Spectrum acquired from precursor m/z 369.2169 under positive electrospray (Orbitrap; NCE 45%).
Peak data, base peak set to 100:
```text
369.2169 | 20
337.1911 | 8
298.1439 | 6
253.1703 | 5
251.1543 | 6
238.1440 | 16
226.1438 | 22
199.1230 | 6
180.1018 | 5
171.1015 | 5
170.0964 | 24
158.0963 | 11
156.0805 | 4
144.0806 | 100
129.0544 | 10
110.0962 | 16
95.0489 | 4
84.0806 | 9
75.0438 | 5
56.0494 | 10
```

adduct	[M+H]+
neutral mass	368.2100
precursor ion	C22H29N2O3+
fragments	238.1440 C13H20NO3+, 226.1438 C12H20NO3+, 170.0964 C12H12N+, 158.0963 C11H12N+, 144.0806 C10H10N+, 129.0544 C6H9O3+, 110.0962 C7H12N+, 56.0494 C3H6N+
formula	C22H28N2O3
np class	Alkaloids > Tryptophan alkaloids > Corynanthe type
name	Hirsutine
smiles	CCC1CN2CCc3c([nH]c4ccccc34)C2CC1C(=COC)C(=O)OC
main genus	Uncaria
